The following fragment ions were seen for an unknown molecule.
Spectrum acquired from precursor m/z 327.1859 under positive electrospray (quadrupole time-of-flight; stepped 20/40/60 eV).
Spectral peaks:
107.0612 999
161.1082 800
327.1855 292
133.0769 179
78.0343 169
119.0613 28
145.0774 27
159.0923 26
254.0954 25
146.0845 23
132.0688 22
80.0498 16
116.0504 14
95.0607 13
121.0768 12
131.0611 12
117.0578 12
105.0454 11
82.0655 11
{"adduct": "[M+H]+", "formula": "C15H26N4O2S", "groups": "aniline nitrogen; sulfonamide; pyridine; piperidine", "smiles": "C(C)N(CC)S(=O)(=O)N(C)C1CCN(c2ccccn2)CC1"}
